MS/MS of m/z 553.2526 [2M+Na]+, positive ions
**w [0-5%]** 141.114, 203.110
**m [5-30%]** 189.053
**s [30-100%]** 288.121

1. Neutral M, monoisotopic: 265.1314
2. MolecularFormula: C14H19NO4
3. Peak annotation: 288.121 C14H19NNaO4+
4. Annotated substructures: carboxylic acid, amide, benzene ring
5. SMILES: CC(C)C(NC(=O)c1ccccc1OCC)C(=O)O
6. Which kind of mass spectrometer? Bruker timsTOF Pro 2
7. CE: 40 eV
8. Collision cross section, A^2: 235.0
